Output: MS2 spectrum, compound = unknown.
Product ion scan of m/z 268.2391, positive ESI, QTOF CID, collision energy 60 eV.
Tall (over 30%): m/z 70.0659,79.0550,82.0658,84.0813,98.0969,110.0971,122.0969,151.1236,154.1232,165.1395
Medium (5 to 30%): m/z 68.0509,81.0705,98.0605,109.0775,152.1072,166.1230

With [M+H]+ as the ion type, we get M = 268.2391 - 1.0073 = 267.2318.
With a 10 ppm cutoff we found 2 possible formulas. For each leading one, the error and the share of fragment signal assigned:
C15H29N3O +2.8 ppm, 100%
C8H26FN9 +8.6 ppm, 31%
The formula C15H29N3O best accounts for the observed fragments, at +2.8 ppm and RDBE 3.
The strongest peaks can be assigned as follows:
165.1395 C10H17N2+, loss of C5H13NO
98.0969 C6H12N+, loss of C9H18N2O
84.0813 C5H10N+, loss of C10H20N2O; tetrahydropyridinium (piperidine type)
82.0658 C5H8N+, loss of C10H22N2O
70.0659 C4H8N+, loss of C11H22N2O; pyrrolinium (proline/pyrrolidine immonium)
ID: CC(C)CN1CCC(C(=O)N2CCCCC2CN)C1  FORMULA: C15H29N3O
